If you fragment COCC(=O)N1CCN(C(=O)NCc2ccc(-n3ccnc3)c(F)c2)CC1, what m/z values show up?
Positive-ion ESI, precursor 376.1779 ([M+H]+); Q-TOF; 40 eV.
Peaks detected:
abundant [> 30 %]: 218.0731
less abundant [5–30 %]: 125.0714,175.0669
low abundance [≤ 5 %]: 99.0915,116.0711,148.0562,159.1135
CCS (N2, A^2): 176.9
